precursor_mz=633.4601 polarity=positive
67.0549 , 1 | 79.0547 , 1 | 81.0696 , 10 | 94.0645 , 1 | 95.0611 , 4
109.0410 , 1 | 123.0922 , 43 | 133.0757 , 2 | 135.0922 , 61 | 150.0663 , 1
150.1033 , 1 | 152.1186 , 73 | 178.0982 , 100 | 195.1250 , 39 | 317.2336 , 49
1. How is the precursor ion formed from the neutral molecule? [2M+H]+
2. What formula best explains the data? C18H28N4O
3. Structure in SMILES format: Cn1cc(C2CCN(C(=O)NCC3(C4CCC4)CCC3)C2)cn1
4. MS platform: Bruker timsTOF Pro 2
5. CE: 60 eV
6. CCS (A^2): 262.6
